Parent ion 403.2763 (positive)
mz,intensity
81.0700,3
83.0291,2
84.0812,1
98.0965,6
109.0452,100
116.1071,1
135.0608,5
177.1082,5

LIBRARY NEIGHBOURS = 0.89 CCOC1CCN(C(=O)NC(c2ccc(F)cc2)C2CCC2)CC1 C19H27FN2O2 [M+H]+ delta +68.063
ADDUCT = [M+H]+
NEUTRAL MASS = 402.2683
CANDIDATE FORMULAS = C16H37ClF2N6O (+1.2 ppm), C24H35FN2O2 (+1.9 ppm), C22H43O2PS (-7.7 ppm); 33 CHNOPSFCl formulas within 10 ppm
FORMULA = C24H35FN2O2
SMILES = O=C(N1CCC(OCCN2CCCC2)CC1)C1(c2ccc(F)cc2)CCCCC1
INSTRUMENT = Bruker timsTOF Pro 2
COLLISION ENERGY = 60 eV
CCS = 191.7
